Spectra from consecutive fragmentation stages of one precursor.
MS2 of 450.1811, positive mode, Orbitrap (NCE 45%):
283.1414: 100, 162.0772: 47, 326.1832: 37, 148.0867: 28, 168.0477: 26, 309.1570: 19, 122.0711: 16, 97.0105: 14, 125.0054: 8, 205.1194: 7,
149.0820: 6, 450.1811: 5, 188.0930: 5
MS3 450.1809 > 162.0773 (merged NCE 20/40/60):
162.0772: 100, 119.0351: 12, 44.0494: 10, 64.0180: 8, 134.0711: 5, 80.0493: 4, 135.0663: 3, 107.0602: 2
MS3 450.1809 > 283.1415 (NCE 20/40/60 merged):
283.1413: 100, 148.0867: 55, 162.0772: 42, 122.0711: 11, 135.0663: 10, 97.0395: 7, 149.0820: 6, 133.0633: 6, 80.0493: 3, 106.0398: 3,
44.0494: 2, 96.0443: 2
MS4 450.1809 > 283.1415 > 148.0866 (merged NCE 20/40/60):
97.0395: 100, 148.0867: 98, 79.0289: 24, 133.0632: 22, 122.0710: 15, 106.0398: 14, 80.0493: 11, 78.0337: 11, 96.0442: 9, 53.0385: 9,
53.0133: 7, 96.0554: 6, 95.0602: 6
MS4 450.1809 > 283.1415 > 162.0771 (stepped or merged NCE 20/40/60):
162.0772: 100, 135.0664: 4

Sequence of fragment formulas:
C21H24N9OS+ -(C14H16N4OS)-> C7H8N5+
C21H24N9OS+ -(C8H9NOS)-> C13H15N8+ -(C5H5N5)-> C8H10N3+
C21H24N9OS+ -(C8H9NOS)-> C13H15N8+ -(C6H7N3)-> C7H8N5+
Q: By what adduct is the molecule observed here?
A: [M+H]+
Q: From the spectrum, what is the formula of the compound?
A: C21H23N9OS
Q: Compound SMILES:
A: O=C(Cc1cccs1)NCCn1ncc2c(N3CCN(c4ncccn4)CC3)ncnc21
